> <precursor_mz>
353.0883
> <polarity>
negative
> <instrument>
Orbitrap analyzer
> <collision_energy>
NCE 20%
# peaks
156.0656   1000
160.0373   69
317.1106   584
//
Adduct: [M+Cl]-
Neutral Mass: 318.1191
Formula: C14H17F3N2O3
Fragments: 317.1106 C14H16F3N2O3-; 160.0373 C7H5F3N-
Neutral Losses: ClH (hydrogen chloride) to 317.1106
Smiles: N(CC1(O)CCOCC1)C(=O)Nc1ccccc1C(F)(F)F
